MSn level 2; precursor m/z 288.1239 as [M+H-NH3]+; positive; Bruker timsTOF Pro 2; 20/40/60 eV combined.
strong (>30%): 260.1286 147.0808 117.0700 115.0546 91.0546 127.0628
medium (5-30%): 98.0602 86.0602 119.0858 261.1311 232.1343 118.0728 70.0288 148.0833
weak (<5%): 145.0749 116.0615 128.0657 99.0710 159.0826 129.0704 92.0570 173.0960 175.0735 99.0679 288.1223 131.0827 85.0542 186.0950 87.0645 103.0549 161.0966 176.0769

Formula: C16H20N2O4
Fragments: 260.1286 C15H18NO3+; 147.0808 C10H11O+; 117.0700 C9H9+; 115.0546 C9H7+; 91.0546 C7H7+
Neutral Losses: CO (carbon monoxide) to 260.1286
Smiles: NC(=O)C1COCCN1C(=O)COc1ccc2c(c1)CCC2
